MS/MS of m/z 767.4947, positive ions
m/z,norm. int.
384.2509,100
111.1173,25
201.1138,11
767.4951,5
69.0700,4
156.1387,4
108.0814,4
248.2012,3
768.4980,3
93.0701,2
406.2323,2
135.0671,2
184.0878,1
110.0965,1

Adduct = [2M+H]+
Formula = C20H29N7O
Precursor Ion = C40H59N14O2+
Fragments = 384.2509 C20H30N7O+, 248.2012 C16H26NO+, 156.1387 C9H18NO+, 111.1173 C8H15+, 108.0814 C7H10N+, 69.0700 C5H9+
Smiles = n1c(NC2CC3(CC(NC(=O)C4(C)CCCCCC4)C3)C2)ccc2nnnn12
Name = 1-methyl-N-[6-({[1,2,3,4]tetrazolo[1,5-b]pyridazin-6-yl}amino)spiro[3.3]heptan-2-yl]cycloheptane-1-carboxamide
Instrument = Bruker timsTOF Pro 2
Collision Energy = 20/40/60 eV combined
Ccs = 282.2
